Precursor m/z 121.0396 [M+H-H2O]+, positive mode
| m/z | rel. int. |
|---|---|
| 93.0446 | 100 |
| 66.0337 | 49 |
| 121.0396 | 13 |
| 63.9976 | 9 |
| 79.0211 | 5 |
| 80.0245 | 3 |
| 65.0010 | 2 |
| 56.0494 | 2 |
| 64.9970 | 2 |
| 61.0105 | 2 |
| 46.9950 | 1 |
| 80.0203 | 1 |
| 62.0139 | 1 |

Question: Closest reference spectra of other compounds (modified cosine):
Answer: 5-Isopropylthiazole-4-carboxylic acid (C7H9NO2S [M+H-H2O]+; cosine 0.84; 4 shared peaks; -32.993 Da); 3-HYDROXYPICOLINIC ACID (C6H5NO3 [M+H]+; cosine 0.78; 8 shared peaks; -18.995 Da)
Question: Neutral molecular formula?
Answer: C6H6N2O2
Question: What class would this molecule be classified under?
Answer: Imidazoles
Question: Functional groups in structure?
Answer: carboxylic acid, imidazole
Question: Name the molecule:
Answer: urocanic acid
Question: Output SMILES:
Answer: O=C(O)C=Cc1cnc[nH]1
Question: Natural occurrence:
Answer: Homo sapiens
Question: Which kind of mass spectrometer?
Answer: Orbitrap ID-X
Question: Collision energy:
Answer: NCE 45%
